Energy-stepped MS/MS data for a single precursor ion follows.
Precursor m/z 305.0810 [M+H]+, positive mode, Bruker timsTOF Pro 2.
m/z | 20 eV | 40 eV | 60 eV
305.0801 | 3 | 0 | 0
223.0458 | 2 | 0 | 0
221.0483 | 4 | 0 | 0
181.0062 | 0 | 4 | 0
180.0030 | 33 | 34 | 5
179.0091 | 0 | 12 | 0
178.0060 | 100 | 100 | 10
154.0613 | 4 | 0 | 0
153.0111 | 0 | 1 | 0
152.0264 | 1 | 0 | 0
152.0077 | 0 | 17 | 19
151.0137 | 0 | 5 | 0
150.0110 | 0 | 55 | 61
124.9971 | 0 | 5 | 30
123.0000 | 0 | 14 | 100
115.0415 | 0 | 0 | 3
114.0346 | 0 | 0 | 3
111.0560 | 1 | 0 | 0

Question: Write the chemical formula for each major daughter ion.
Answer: 178.0060 C9H5ClNO+, 150.0110 C8H5ClN+
Question: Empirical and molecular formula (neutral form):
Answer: C14H13ClN4O2
Question: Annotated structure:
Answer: Cc1noc(C(C)NC(=O)c2[nH]c3ccccc3c2Cl)n1
Question: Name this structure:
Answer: 3-chloro-N-[1-(3-methyl-1,2,4-oxadiazol-5-yl)ethyl]-1H-indole-2-carboxamide
